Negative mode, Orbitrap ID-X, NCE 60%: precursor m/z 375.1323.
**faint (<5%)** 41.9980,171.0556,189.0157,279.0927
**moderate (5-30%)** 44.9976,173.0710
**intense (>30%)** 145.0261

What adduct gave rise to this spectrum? [M-H]-
Write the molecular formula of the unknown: C20H19F3N2O2
Candidate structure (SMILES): CCC(=O)N1CCCc2ccc(NC(=O)c3ccccc3C(F)(F)F)cc21
Proper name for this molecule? N-(1-propanoyl-1,2,3,4-tetrahydroquinolin-7-yl)-2-(trifluoromethyl)benzamide
